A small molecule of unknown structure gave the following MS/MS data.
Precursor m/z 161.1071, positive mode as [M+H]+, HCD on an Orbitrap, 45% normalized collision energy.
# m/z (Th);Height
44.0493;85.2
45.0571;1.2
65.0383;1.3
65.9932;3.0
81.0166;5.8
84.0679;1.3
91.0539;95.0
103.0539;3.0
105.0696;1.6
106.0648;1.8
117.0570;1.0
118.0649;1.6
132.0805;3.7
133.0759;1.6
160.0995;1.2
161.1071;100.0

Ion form [M+H]+; neutral M computed as 161.1071 - 1.0073 = 160.0998.
A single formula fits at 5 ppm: C10H12N2 (-1.4 ppm; RDBE 6).
Key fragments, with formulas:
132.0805 C9H10N+, loss of CH3N
103.0539 C8H7+, loss of C2H6N2
91.0539 C7H7+, loss of C3H6N2; benzyl/tropylium
44.0493 C2H6N+, loss of C8H7N
Interpreted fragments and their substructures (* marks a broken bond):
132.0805 *CN=C(*)Cc1ccccc1
91.0539 *Cc1ccccc1
Identify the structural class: Benzenoids > Benzene and substituted derivatives
Structure: c1ccc(CC2=NCCN2)cc1 (C10H12N2).
